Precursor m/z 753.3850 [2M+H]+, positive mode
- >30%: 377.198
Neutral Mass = 376.1899
Formula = C22H24N4O2
Fragments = 377.198 C22H25N4O2+
Instrument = Bruker timsTOF Pro 2
Collision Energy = 20 eV
Ccs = 262.6
